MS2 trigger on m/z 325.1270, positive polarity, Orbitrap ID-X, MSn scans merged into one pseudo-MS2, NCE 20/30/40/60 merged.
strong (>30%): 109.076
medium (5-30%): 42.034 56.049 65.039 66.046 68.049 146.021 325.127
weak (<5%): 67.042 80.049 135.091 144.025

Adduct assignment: [M+H]+. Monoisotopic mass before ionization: 324.1198. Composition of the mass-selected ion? C15H16F3N4O+. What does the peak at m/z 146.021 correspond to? C6H3F3N+. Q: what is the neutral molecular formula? C15H15F3N4O. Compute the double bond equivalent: 9. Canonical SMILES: FC(F)(F)c1cccnc1C(=O)N1CCCc2c(cnn2C)C1.
